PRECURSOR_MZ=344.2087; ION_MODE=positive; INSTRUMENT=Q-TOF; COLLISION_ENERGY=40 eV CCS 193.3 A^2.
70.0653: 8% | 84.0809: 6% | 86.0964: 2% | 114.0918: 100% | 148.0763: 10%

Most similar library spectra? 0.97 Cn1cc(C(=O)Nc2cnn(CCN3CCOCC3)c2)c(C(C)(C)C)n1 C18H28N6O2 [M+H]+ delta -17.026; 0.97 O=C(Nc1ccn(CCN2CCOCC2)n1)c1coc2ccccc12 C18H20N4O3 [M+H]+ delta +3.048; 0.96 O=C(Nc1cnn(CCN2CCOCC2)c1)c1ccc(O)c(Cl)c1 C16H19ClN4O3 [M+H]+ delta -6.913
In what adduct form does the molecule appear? [M+H]+
Formula: C18H25N5O2
Assign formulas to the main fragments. 148.0763 C9H10NO+; 114.0918 C6H12NO+; 84.0809 C5H10N+; 70.0653 C4H8N+
Suggested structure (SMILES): CN(C)c1ccc(C(=O)Nc2cnn(CCN3CCOCC3)c2)cc1
